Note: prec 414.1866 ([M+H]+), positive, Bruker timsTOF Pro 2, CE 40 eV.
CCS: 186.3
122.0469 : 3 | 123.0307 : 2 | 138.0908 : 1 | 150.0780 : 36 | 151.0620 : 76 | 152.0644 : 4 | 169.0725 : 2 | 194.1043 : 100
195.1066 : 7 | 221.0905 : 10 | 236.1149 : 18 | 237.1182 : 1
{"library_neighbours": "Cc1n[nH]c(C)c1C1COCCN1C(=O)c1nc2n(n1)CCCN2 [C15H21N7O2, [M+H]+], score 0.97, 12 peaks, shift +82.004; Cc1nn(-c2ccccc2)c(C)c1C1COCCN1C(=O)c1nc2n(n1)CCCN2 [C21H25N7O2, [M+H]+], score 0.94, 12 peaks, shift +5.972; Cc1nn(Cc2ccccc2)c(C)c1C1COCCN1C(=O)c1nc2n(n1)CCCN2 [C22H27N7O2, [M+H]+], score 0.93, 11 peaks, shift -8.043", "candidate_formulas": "C17H22F3N7O2 (+1.5 ppm), C19H31N3O3S2 (-3.3 ppm), C17H30F2NO6P (+3.5 ppm), C22H24F5NO (+3.7 ppm); 110 CHNOPSFCl formulas within 10 ppm", "formula": "C17H22F3N7O2", "smiles": "FC(F)(F)Cn1nc(C)c(C2COCCN2C(=O)c2nc3n(n2)CCCN3)c1C"}
